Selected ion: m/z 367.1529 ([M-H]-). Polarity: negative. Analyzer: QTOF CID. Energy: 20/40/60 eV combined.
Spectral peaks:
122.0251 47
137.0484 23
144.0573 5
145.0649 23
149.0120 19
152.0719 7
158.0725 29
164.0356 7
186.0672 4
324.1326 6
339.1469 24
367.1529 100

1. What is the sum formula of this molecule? C18H20N6O3
2. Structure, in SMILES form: COc1ccc(OC)c(NC(=O)CNc2cccc(-n3nnnc3C)c2)c1
